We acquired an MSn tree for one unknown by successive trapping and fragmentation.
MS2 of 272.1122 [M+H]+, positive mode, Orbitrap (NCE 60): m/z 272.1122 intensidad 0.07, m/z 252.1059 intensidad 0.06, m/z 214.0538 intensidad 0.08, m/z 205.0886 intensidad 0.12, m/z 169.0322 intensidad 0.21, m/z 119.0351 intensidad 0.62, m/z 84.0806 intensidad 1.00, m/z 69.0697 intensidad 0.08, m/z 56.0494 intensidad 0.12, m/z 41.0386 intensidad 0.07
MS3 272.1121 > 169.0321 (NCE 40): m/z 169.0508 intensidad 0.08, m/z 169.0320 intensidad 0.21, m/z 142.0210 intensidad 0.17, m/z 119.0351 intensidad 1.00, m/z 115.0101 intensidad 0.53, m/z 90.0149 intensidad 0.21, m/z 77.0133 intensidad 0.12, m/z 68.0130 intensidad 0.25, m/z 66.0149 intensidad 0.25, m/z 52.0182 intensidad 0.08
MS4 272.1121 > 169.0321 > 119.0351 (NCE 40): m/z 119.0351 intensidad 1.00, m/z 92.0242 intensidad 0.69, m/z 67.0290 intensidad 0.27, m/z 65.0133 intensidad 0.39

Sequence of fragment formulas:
C11H13F3N5+ -(C5H10FN)-> C6H3F2N4+ -(CF2)-> C5H3N4+
FORMULA: C11H12F3N5
SMILES: FC(F)(F)c1nc(N2CCCCC2)c2[nH]cnc2n1
